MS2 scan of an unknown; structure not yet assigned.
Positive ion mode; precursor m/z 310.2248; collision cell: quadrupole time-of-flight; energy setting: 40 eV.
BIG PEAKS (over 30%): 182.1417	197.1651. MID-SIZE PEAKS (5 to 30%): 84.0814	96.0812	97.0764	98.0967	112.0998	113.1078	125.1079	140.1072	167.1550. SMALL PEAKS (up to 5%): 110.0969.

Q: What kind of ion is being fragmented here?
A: [M+H]+
Q: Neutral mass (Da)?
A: 309.2165
Q: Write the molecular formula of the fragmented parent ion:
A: C15H28N5O2+
Q: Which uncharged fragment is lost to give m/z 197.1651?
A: C4H7N3O
Q: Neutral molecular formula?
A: C15H27N5O2
Q: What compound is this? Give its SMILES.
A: CC1CN(C2CCOCC2)CCN1Cc1nc(N(C)C)no1
Q: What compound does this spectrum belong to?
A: N,N-dimethyl-5-{[(2S)-2-methyl-4-(oxan-4-yl)piperazin-1-yl]methyl}-1,2,4-oxadiazol-3-amine
